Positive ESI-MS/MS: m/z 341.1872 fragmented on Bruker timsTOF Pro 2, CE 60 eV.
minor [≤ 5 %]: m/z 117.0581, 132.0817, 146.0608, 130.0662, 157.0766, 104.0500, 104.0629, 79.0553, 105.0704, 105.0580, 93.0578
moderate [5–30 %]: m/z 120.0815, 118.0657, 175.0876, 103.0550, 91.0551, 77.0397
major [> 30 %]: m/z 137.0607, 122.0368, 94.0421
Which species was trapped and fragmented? [M+H]+. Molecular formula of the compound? C20H24N2O3. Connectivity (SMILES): COc1cc(CNc2ccc3c(c2)C(=O)NCC3)ccc1OC(C)C.
